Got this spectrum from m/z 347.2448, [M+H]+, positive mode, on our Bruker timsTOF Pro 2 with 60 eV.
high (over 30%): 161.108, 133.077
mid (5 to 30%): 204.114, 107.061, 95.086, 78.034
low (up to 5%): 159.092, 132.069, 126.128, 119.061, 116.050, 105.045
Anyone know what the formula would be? C19H30N4O2
Canonical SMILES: CN(CC1CCCCC1O)C(=O)NC1CCCN(c2ccccn2)C1
Compound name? 3-[(2-hydroxycyclohexyl)methyl]-3-methyl-1-[1-(pyridin-2-yl)piperidin-3-yl]urea
